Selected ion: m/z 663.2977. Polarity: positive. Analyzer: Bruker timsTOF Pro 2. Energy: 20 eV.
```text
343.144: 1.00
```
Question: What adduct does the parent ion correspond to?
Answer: [2M+Na]+
Question: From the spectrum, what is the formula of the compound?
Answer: C17H21FN2O3
Question: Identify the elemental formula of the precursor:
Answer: C34H42F2N4NaO6+
Question: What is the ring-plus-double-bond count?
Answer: 8
